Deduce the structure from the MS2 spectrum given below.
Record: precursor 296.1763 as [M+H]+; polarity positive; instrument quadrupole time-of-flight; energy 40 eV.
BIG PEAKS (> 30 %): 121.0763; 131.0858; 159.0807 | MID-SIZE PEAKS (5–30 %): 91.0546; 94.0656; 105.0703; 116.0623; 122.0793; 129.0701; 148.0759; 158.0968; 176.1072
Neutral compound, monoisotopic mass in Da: 295.1685. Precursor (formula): C18H22N3O+. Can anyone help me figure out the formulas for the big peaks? 159.0807 C11H11O+; 131.0858 C10H11+; 121.0763 C7H9N2+. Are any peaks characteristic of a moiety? 91.0546 = benzyl/tropylium. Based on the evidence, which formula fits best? C18H21N3O. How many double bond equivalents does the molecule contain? 10. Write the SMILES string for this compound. Cc1ccc(C2CC2)c(C(=O)NC2CCCc3cn[nH]c32)c1.
